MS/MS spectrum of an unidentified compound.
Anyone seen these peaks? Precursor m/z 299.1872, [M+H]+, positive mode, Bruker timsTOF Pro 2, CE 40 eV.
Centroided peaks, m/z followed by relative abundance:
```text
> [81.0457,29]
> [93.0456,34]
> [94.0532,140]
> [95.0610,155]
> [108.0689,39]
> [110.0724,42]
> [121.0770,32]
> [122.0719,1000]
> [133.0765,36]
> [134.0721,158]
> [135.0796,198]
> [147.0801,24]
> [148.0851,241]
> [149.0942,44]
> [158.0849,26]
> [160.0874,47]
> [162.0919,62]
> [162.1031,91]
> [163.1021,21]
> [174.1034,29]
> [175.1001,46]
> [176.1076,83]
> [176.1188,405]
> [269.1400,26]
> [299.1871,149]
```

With [M+H]+ as the ion type, we get M = 299.1872 - 1.0073 = 298.1799.
Of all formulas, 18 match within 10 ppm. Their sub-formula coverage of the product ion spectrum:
C17H22N4O +1.9 ppm, 92%
C14H23FN4O2 -1.9 ppm, 89%
C15H27N2O2P -3.7 ppm, 50%
C10H19FN10 +7.1 ppm, 91%
C14H26N4OS -9.4 ppm, 86%
Unlike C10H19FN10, C17H22N4O can explain m/z 163.1021, namely as C10H13NO+.
The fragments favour C17H22N4O (+1.9 ppm; RDBE 9).
Peak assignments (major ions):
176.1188 C10H14N3+, loss of C7H9NO
176.1076 C11H14NO+, loss of C6H9N3
162.1031 C9H12N3+, loss of C8H11NO
162.0919 C10H12NO+, loss of C7H11N3
135.0796 C9H11O+, loss of C8H12N4
134.0721 C7H8N3+, loss of C10H15NO
122.0719 C6H8N3+, loss of C11H15NO
95.0610 C5H7N2+, loss of C12H16N2O
94.0532 C5H6N2+, loss of C12H17N2O
Cleavage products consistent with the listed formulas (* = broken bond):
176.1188 *C1CCN(c2ccnc(C)n2)CC1
95.0610 *c1ccnc(C)n1
94.0532 *c1ccnc(C)n1
Output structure COc1cccc(NC2CCN(c3ccnc(C)n3)CC2)c1, formula C17H22N4O.
